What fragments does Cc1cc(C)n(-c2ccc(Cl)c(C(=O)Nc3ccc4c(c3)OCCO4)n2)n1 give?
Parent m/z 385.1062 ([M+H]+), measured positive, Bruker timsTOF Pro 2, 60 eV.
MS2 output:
- minor (up to 5%): 144.0664	131.0608	129.0452
- moderate (5 to 30%): 170.0717 [C10H8N3+]	107.0131 [C6H3O2+]	156.0560 [C9H6N3+]	143.0608
- major (over 30%): 171.0796
CCS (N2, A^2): 192.4
